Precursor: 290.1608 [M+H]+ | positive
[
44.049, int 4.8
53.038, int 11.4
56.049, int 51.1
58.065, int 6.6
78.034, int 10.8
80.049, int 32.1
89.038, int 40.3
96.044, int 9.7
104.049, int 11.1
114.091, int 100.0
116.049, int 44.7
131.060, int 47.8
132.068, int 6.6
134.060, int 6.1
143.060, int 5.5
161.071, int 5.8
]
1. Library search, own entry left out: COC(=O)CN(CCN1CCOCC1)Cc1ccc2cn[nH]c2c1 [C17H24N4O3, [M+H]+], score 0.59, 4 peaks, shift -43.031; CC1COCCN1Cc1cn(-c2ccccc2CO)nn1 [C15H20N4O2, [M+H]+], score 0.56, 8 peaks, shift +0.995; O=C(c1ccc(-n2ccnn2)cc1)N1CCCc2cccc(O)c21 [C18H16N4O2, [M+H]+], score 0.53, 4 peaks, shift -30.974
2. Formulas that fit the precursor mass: C14H27NOS2 (+0.4 ppm), C11H23ClF3N3 (+0.9 ppm), C14H19N5O2 (-1.2 ppm), C9H20ClN9 (+1.7 ppm), C13H23NO6 (+3.4 ppm); 7 CHNOPSFCl formulas within 5 ppm
3. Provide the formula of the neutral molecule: C14H19N5O2
4. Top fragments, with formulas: 114.091 C6H12NO+; 80.049 C5H6N+; 56.049 C3H6N+
5. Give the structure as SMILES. c1(CO)cc(-n2cc(CN3CCOCC3C)nn2)ccn1
6. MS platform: Orbitrap ID-X
7. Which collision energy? 60% (normalized)
